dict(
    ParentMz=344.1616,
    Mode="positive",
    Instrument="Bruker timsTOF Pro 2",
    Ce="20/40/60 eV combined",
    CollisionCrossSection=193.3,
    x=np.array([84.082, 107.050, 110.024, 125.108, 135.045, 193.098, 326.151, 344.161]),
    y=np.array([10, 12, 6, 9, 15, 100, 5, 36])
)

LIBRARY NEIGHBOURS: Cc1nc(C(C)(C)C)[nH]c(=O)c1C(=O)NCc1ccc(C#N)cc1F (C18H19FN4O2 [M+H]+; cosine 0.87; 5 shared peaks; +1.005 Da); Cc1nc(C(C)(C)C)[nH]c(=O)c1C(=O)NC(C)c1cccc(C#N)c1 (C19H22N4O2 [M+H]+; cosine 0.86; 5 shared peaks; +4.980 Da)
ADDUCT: [M+H]+
NEUTRAL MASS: 343.1532
CANDIDATE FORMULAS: C18H21N3O4 (+3.3 ppm), C14H25F3NO3P (+5.6 ppm), C12H30N3O2PS2 (+7.6 ppm); 50 CHNOPSFCl formulas within 10 ppm
FORMULA: C18H21N3O4
FRAGMENTS: 193.098 C10H13N2O2+, 135.045 C8H7O2+, 107.050 C7H7O+
GROUPS: carboxylic acid; amide; benzene ring; pyrimidine
SMILES: c1(C(=O)NCc2ccc(C(=O)O)cc2)c(C)nc(C(C)(C)C)[nH]c1=O
